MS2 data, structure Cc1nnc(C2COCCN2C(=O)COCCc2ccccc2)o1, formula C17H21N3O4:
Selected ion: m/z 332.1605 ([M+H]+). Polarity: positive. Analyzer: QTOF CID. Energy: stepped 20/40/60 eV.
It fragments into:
77.0391	12	C6H5+
79.0548	12	C6H7+
85.0401	19	C3H5N2O+
86.0605	8	C4H8NO+
98.0608	3	C5H8NO+
103.0551	10	C8H7+
105.0708	100	C8H9+
144.0661	4	C6H10NO3+
182.0933	7	C8H12N3O2+
189.1030	6
332.1610	14	C17H22N3O4+
